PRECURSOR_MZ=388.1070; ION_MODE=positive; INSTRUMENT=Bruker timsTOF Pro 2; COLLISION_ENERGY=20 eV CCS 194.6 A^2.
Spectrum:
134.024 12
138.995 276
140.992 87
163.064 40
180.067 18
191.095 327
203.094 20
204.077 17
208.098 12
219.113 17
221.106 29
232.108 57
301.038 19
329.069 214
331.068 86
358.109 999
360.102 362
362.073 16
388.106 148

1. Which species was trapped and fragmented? [M+H]+
2. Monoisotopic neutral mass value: 387.0986
3. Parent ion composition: C19H19ClN3O4+
4. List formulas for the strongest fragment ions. 232.108 C12H14N3O2+, 138.995 C7H4ClO+
5. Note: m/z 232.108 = C12H14N3O2+
6. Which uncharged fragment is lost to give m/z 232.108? C7H5ClO2
7. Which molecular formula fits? C19H18ClN3O4
8. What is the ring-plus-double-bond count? 12
9. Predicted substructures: amide, benzene ring, aryl chloride
10. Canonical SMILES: c1cc(C(=O)Nc2nonc2-c2ccc(OCC)c(OCC)c2)ccc1Cl
